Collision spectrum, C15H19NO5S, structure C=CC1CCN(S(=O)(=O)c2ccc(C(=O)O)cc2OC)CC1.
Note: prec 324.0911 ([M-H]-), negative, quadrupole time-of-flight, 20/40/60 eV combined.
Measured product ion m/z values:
mass abundance ion
280.102 100 C14H18NO3S-
174.060 38 C7H12NO2S-
324.091 31 C15H18NO5S-
265.078 14 C13H15NO3S-
170.004 4 C7H6O3S-
248.075 4 C13H14NO2S-
91.018 3 C6H3O-
